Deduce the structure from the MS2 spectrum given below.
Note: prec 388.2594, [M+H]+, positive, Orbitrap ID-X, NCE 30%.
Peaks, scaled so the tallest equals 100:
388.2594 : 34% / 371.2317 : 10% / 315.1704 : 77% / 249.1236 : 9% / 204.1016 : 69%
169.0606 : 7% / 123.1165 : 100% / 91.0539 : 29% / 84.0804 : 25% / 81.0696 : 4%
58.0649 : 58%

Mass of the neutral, [M+H]+ basis: 388.2594 - 1.0073 = 387.2521 Da
Accurate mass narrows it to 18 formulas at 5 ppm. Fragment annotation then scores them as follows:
C22H33N3O3 -0.2 ppm, 100%
C15H33N9OS -1.9 ppm, 100%
C17H34ClN7O +2.0 ppm, 96%
Tied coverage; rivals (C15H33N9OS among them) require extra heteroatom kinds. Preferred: C22H33N3O3, -0.2 ppm, RDBE 8.
Explaining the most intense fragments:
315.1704 C18H23N2O3+, loss of C4H11N
204.1016 C12H14NO2+, loss of C10H20N2O
123.1165 C9H15+, loss of C13H19N3O3
91.0539 C7H7+, loss of C15H27N3O3; benzyl/tropylium
58.0649 C3H8N+, loss of C19H26N2O3
The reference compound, CC1OCC(=O)N(Cc2ccccc2)C1C(=O)NC1CC(C)(C)NC(C)(C)C1, has the formula C22H33N3O3.
